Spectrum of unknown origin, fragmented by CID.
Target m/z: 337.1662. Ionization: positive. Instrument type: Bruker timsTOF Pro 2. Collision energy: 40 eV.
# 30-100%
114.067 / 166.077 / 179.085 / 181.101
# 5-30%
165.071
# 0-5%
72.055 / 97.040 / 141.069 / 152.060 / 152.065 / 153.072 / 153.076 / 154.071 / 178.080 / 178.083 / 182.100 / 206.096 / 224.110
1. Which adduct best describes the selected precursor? [M+H]+
2. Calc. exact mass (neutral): 336.1586
3. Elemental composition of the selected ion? C19H21N4O2+
4. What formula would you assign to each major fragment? 181.101 C14H13+, 179.085 C14H11+, 166.077 C13H10+, 165.071 C13H9+, 114.067 C4H8N3O+
5. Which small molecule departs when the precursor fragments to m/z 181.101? C5H8N4O2
6. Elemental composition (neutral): C19H20N4O2
7. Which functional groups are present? urea; benzene ring
8. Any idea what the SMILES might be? Cc1nc(CNC(=O)NCCc2cccc(-c3ccccc3)c2)no1
